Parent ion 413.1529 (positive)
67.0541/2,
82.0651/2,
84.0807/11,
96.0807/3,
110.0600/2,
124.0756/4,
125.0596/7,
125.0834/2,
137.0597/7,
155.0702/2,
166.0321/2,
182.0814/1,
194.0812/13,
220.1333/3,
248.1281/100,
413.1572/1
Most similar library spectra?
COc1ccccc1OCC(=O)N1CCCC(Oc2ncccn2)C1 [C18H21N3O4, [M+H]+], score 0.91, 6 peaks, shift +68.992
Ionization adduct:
[M+H]+
Formulas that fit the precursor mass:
C22H24N2O4S (-0.1 ppm), C17H22ClF5N4 (+0.7 ppm), C9H27Cl2FN10OS (+1.2 ppm), C13H23F3N8S2 (+4.1 ppm); 92 CHNOPSFCl formulas within 5 ppm
Determine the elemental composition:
C22H24N2O4S
SMILES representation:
C(=O)(COc1ccccc1OC)N1CCC(Oc2nc3c(C)cccc3s2)CC1
Which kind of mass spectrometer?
Orbitrap ID-X
Collision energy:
20% (normalized)
